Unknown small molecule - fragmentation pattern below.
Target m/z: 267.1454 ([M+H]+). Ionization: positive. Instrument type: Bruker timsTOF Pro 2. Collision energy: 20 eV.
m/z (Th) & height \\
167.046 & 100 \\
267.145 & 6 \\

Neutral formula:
C12H18N4O3
Predicted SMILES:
c1(OC)ncnc(OC)c1C(=O)N1CCNC(C)C1
